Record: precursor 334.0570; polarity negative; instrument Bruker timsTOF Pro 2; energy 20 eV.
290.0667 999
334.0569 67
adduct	[M-H]-
neutral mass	335.0639
formula	C13H15F2NO5S
name	2-{4-[3-(difluoromethyl)benzenesulfonyl]morpholin-3-yl}acetic acid
smiles	O=C(O)CC1COCCN1S(=O)(=O)c1cccc(C(F)F)c1
